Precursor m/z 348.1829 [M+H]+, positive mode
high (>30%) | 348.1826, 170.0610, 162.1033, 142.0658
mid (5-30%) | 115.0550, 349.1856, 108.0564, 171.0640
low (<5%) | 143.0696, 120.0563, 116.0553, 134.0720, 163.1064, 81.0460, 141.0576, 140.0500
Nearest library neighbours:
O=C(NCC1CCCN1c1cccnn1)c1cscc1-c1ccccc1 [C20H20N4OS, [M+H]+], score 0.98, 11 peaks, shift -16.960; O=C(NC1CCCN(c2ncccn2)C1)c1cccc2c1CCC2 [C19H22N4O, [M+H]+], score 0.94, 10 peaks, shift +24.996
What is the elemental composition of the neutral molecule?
C20H21N5O
Proposed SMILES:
Cc1ccc2cc(C(=O)NCC3CCCN3c3cccnn3)ccc2n1
MS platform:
Bruker timsTOF Pro 2
Which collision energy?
stepped 20/40/60 eV
CCS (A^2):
188.9
